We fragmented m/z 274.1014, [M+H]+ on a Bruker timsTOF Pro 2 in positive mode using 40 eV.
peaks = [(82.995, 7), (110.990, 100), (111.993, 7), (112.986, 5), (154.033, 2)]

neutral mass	273.0936
formula	C14H15N3OS
fragments	110.990 C5H3OS+, 82.995 C4H3S+
smiles	O=C(c1ccsc1)N1CCN(c2ccccn2)CC1
